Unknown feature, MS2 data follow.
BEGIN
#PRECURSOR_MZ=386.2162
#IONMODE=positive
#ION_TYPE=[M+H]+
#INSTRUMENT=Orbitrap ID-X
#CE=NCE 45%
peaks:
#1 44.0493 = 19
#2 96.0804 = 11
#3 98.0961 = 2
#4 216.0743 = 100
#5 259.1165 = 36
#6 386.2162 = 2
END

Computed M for [M+H]+: 386.2162 - 1.0073 = 385.2089
26 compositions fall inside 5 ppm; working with C18H26F3N5O (-0.1 ppm; RDBE 7).
Fragments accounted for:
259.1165 C11H14F3N4+, loss of C7H13NO
216.0743 C9H9F3N3+, loss of C9H18N2O
96.0804 C6H10N+, loss of C12H17F3N4O
44.0493 C2H6N+, loss of C16H21F3N4O
It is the C18H26F3N5O compound drawn as O=C(CN1CCC(Nc2cc(C(F)(F)F)ncn2)CC1)N1CCCCCC1.
